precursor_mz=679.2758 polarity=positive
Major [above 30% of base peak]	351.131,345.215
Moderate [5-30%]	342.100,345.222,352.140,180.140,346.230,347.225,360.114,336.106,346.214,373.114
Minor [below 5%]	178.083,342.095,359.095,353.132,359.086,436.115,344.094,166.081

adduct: [2M+Na]+
neutral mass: 328.1423
formula: C18H20N2O4
fragments: 351.131 C18H20N2NaO4+, 178.083 C8H13NNaO2+
groups: carboxylic acid; amide; benzene ring; pyridine
smiles: O=C(O)CCN(CC1CCCO1)C(=O)c1nccc2ccccc12
instrument: Bruker timsTOF Pro 2
collision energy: 40 eV
ccs: 252.6
